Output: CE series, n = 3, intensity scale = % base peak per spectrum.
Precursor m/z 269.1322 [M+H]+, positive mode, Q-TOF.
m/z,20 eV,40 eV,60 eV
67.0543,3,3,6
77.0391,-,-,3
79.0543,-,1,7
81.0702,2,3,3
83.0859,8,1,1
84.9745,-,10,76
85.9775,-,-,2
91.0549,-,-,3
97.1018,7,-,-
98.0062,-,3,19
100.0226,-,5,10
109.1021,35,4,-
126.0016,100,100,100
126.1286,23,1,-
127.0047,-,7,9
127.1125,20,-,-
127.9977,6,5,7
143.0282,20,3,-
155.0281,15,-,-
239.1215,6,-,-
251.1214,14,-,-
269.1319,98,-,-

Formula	C13H20N2O2S
Name	3-methyl-N-{[(2R,3R)-2-(propan-2-yl)oxolan-3-yl]methyl}-1,2-thiazole-4-carboxamide
Smiles	Cc1nscc1C(=O)NCC1CCOC1C(C)C
